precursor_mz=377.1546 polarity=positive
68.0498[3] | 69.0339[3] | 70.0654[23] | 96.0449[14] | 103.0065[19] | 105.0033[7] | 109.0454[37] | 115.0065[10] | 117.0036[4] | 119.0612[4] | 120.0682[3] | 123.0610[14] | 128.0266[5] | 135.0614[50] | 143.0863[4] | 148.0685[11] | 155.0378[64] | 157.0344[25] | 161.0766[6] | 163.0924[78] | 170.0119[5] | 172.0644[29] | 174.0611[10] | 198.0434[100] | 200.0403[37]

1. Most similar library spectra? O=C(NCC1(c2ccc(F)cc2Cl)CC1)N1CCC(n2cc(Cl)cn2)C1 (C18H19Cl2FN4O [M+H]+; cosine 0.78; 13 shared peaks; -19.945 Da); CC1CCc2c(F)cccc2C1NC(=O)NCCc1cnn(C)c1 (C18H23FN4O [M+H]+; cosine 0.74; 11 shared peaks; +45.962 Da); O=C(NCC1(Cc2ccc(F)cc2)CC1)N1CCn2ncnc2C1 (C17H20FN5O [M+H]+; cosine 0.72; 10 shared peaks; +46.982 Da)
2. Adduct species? [M+H]+
3. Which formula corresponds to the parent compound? C19H22ClFN4O
4. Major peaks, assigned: 198.0434 C8H9ClN3O+, 163.0924 C11H12F+, 135.0614 C9H8F+, 109.0454 C7H6F+, 70.0654 C4H8N+
5. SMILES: O=C(NCC1(Cc2ccc(F)cc2)CC1)N1CCC(n2cc(Cl)cn2)C1
6. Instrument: Bruker timsTOF Pro 2
7. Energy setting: 40 eV
8. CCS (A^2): 183.7
